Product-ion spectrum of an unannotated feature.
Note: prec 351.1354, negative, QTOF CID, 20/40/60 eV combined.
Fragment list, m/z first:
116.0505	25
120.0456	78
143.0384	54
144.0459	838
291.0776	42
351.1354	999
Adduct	[M-H]-
Formula	C20H20N2O4
Smiles	COc1ccc(C(CCO)NC(=O)c2c[nH]c(=O)c3ccccc23)cc1
